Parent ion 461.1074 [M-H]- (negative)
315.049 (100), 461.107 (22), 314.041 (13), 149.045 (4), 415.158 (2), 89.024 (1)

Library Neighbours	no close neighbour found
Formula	C22H22O11
Fragments	315.049 C16H11O7-, 314.041 C16H10O7-, 149.045 C5H9O5-
Class	Flavonoids / Flavonoid glycosides
Groups	phenol; alcohol; methoxy; glycoside; benzene ring
Smiles	Oc1cc(OC)c(O)c2oc(-c3ccc(O)cc3)c(OC3OC(C)C(O)C(O)C3O)c(=O)c12
Instrument	Orbitrap ID-X
Collision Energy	NCE 20%
